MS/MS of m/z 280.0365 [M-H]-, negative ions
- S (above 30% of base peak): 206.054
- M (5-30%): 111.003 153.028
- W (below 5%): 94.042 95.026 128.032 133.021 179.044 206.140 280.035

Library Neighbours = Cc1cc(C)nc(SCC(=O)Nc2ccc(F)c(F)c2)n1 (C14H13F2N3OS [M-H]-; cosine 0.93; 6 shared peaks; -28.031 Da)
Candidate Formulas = C12H9F2N3OS (+1.2 ppm), C9H16ClN3OS2 (+5.1 ppm), C12H12FN3S2 (-6.7 ppm), C12H4FN7O (-8.4 ppm), C6H14ClF2N3O3S (+9.0 ppm); 39 CHNOPSFCl formulas within 10 ppm
Formula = C12H9F2N3OS
Fragments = 111.003 C4H3N2S-
Smiles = O=C(CSc1ncccn1)Nc1ccc(F)c(F)c1
Instrument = Bruker timsTOF Pro 2
Collision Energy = stepped 20/40/60 eV
Ccs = 161.5
